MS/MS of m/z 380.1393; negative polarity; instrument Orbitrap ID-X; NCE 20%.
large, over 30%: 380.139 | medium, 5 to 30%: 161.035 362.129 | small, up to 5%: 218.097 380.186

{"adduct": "[M-H]-", "candidate_formulas": "C11H26F2N3O7P (-2.8 ppm), C24H19N3O2 (-3.0 ppm), C18H24ClF4NO (-4.4 ppm), C17H19N9S (-4.8 ppm); 50 CHNOPSFCl formulas within 5 ppm", "formula": "C24H19N3O2", "fragments": "362.129 C24H16N3O-, 161.035 C8H5N2O2-", "rdbe": "17", "groups": "amide; benzene ring; pyridine", "smiles": "Cc1ccc(-c2cc(C(=O)Nc3ccccc3C(N)=O)c3ccccc3n2)cc1"}
